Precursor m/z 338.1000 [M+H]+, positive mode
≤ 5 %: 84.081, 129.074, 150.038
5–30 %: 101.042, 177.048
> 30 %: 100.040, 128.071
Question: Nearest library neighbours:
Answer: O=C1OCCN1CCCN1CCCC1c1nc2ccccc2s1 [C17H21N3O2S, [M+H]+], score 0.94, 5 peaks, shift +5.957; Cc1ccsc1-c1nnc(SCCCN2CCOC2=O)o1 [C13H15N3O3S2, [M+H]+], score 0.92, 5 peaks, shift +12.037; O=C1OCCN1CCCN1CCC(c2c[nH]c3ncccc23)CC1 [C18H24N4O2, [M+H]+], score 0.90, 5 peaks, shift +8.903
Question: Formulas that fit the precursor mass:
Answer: C23H15NS (+0.6 ppm), C15H19N3O2S2 (+2.5 ppm), C11H19ClF3NO5 (+6.9 ppm), C9H15F4N3O6 (+9.0 ppm); 82 CHNOPSFCl formulas within 10 ppm
Question: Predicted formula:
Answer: C15H19N3O2S2
Question: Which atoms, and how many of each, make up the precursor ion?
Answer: C15H20N3O2S2+
Question: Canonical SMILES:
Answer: Cc1nc(SCCCN2CCOC2=O)c2c(C)c(C)sc2n1
Question: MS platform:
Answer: Bruker timsTOF Pro 2
Question: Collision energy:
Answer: 60 eV
Question: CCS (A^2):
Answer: 173.5
